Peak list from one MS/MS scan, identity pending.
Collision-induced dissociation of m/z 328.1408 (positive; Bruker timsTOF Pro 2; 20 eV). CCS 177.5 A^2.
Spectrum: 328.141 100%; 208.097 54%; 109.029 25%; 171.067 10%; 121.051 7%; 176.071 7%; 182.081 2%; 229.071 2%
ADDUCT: [M+H]+
FORMULA: C16H17N5O3
SMILES: COC1CC(c2nnc3cnccn23)N(C(=O)c2occc2C)C1
NAME: (2S,4R)-4-methoxy-1-(3-methylfuran-2-carbonyl)-2-{[1,2,4]triazolo[4,3-a]pyrazin-3-yl}pyrrolidine
